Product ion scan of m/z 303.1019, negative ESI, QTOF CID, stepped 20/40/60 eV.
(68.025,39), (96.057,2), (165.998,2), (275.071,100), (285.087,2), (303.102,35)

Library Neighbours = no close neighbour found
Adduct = [M-H]-
Formula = C15H17ClN4O
Smiles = c1ccc(Cl)c(C2(NC(=O)C(C)n3cncn3)CCC2)c1
